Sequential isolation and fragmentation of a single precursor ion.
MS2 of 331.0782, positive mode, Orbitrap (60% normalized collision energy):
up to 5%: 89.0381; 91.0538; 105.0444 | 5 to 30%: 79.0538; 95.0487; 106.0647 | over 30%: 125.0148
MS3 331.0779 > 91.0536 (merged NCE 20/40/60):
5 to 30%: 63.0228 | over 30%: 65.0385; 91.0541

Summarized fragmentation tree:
C16H16ClN4S+ -(C9H9ClN4S)-> C7H7+
{"adduct": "[M+H]+", "formula": "C16H15ClN4S", "smiles": "Clc1ccccc1CSc1nncn1NCc1ccccc1"}
